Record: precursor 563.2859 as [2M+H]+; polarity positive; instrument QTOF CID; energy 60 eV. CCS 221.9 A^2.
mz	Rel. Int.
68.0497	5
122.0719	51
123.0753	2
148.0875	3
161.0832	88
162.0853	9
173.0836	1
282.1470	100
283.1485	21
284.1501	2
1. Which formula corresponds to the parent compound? C14H15N7
2. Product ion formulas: 282.1470 C14H16N7+, 161.0832 C8H9N4+, 122.0719 C6H8N3+
3. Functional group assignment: nitrile; pyrimidine
4. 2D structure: c1(C)cc(C#N)nc(N2CCn3c(nnc3C3CC3)C2)n1
